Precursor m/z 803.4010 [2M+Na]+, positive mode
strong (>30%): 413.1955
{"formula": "C23H26N4O2", "fragments": "413.1955 C23H26N4NaO2+", "instrument": "Bruker timsTOF Pro 2", "collision_energy": "60 eV", "ccs": "285.6"}
